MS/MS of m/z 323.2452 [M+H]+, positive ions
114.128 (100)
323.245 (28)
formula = C17H30N4O2
smiles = CNC(CC(C)(C)C)C(=O)NC(c1nc(C2CC2)no1)C(C)C
name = N-[1-(3-cyclopropyl-1,2,4-oxadiazol-5-yl)-2-methylpropyl]-4,4-dimethyl-2-(methylamino)pentanamide
instrument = Bruker timsTOF Pro 2
collision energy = 20 eV
ccs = 187.6
